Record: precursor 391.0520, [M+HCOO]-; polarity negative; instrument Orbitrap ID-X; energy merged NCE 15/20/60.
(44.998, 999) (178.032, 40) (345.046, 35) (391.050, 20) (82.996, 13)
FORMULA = C17H15ClN2O2S
PRECURSOR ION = C18H16ClN2O4S-
FRAGMENTS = 345.046 C17H14ClN2O2S-, 178.032 C9H8NOS-
GROUPS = urea, benzene ring, furan, thiophene, aryl chloride
SMILES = O=C(NCc1ccc(Cl)cc1)NCc1ccc(-c2ccsc2)o1
